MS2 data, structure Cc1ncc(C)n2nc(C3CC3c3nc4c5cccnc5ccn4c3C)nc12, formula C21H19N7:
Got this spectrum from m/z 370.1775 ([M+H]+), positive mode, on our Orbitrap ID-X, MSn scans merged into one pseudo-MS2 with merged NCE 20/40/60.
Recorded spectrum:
mz, Int., label
76.018, 5, 
107.060, 5, 
116.049, 4, 
129.045, 34, 
130.053, 5, 
147.055, 8, 
156.056, 4, C9H6N3+
160.087, 11, C9H10N3+
169.076, 5, 
187.098, 25, C10H11N4+
194.071, 4, C12H8N3+
196.087, 100, C12H10N3+
206.071, 8, C13H8N3+
207.079, 4, C13H9N3+
208.087, 16, C13H10N3+
370.178, 24, C21H20N7+
